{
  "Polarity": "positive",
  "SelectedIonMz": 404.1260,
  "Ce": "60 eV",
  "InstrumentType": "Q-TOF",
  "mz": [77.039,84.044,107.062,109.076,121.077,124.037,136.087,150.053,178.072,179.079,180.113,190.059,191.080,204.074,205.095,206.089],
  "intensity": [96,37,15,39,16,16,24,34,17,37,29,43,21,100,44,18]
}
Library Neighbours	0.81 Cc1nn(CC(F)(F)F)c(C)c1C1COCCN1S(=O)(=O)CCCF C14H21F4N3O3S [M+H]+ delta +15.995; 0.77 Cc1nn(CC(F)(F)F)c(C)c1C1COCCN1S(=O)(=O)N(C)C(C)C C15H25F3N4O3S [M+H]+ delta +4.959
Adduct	[M+H]+
Formula	C17H20F3N3O3S
Precursor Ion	C17H21F3N3O3S+
Smiles	Cc1nn(CC(F)(F)F)c(C)c1C1COCCN1S(=O)(=O)c1ccccc1
